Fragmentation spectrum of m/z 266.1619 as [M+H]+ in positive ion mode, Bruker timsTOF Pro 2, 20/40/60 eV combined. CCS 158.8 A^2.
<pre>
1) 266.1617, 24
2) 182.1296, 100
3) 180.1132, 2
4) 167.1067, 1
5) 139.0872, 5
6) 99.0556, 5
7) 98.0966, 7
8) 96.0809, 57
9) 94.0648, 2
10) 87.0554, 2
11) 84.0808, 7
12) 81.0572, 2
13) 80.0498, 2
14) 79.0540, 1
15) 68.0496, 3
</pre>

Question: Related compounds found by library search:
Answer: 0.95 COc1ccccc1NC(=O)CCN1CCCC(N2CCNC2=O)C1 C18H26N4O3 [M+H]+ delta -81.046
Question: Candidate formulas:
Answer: C12H19N5O2 (+2.8 ppm), C10H24N3O3P (-3.4 ppm), C11H23NO6 (+7.9 ppm); 8 CHNOPSFCl formulas within 10 ppm
Question: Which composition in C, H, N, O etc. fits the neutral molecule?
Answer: C12H19N5O2
Question: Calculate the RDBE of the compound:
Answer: 6
Question: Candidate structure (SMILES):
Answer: Cc1noc(CN2CCCC(N3CCNC3=O)C2)n1
